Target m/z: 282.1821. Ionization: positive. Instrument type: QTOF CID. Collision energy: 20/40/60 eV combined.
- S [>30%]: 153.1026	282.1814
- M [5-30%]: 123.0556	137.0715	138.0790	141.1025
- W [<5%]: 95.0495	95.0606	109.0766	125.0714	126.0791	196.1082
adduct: [M+H]+
formula: C14H23N3O3
smiles: Cn1nc(CC)c(CNC(=O)C2(O)CCCC2)c1OC
